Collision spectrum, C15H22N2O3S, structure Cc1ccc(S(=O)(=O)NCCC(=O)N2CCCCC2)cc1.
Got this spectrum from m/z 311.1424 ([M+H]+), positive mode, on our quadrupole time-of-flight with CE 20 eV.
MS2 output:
S (over 30%): 311.143 [C15H23N2O3S+] 86.096 [C5H12N+]
M (5 to 30%): 184.043 [C8H10NO2S+] 139.022 [C7H7OS+] 140.108 [C8H14NO+] 110.097 [C7H12N+]
W (up to 5%): 155.017 [C7H7O2S+] 155.118 [C8H15N2O+] 153.103 [C8H13N2O+] 293.132 [C15H21N2O2S+] 219.080 [C8H15N2O3S+] 282.116 [C14H20NO3S+]
Collision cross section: 172.1
